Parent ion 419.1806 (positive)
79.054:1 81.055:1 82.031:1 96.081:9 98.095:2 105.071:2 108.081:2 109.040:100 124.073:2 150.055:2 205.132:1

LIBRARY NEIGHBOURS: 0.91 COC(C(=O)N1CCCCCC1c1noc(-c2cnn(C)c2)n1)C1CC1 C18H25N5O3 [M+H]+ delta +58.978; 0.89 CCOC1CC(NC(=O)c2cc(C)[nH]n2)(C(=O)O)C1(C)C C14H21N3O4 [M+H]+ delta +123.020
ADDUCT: [M+Na]+
CANDIDATE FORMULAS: C20H24N6O3 (+1.0 ppm), C17H31ClF2N4S (-3.1 ppm), C20H27ClF2N4 (+5.4 ppm), C18H34Cl2N2O3 (-8.3 ppm); 87 CHNOPSFCl formulas within 10 ppm
FORMULA: C20H24N6O3
PRECURSOR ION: C20H24N6NaO3+
FRAGMENTS: 109.040 C5H5N2O+; 96.081 C6H10N+
SMILES: Cn1cc(-c2nc(C3CCCCCN3C(=O)c3noc4c3CCCC4)no2)cn1
INSTRUMENT: Bruker timsTOF Pro 2
COLLISION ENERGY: 60 eV
CCS: 207.3
